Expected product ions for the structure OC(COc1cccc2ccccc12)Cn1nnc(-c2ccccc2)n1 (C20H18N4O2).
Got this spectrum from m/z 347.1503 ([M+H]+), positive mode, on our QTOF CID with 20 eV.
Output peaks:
[147.0671:32] "C7H7N4+", [149.0716:5], [155.0864:13] "C12H11+", [183.0809:100] "C13H11O+", [201.0916:5] "C13H13O2+", [203.0931:99] "C10H11N4O+", [319.1443:11], [347.1512:53] "C20H19N4O2+"
